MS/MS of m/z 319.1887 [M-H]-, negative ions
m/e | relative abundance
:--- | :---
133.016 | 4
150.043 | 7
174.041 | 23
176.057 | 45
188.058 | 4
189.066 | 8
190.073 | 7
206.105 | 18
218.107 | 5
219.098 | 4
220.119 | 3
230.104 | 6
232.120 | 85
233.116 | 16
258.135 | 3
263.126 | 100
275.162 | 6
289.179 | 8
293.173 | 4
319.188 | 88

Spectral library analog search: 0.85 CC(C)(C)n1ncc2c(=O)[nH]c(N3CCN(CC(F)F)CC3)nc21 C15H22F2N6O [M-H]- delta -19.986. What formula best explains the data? C15H24N6O2. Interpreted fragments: 263.126 C11H15N6O2-; 232.120 C11H14N5O-; 206.105 C9H12N5O-; 176.057 C7H6N5O-; 174.041 C7H4N5O-. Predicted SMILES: CC(C)(C)n1ncc2c(=O)[nH]c(N3CCN(CCO)CC3)nc21. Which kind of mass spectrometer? Bruker timsTOF Pro 2. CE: 40 eV. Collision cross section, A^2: 185.5.
